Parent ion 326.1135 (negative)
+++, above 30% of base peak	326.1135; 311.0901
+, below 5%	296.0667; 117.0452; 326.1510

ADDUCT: [M-H]-
FORMULA: C17H17N3O4
NEUTRAL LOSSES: CH3 (a methyl radical) to 311.0901
SMILES: COc1cc(NC(=O)c2n[nH]c3ccccc23)cc(OC)c1OC
INSTRUMENT: Orbitrap ID-X
COLLISION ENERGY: NCE 20
